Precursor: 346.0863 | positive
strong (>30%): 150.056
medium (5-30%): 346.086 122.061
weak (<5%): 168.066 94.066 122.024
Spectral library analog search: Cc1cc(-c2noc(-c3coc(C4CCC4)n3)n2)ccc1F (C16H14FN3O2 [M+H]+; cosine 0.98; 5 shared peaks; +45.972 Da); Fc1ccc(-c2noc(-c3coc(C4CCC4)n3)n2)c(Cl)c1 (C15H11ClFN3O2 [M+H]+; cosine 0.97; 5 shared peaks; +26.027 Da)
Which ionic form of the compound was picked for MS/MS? [M+H]+
Exact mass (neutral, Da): 345.0783
What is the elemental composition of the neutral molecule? C16H15N3O4S
Please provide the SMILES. CS(=O)(=O)c1ccc(-c2noc(-c3coc(C4CCC4)n3)n2)cc1
Proposed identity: 5-(2-cyclobutyl-1,3-oxazol-4-yl)-3-(4-methanesulfonylphenyl)-1,2,4-oxadiazole
Which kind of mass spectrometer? Bruker timsTOF Pro 2
Energy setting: 20/40/60 eV combined
CCS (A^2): 192.1
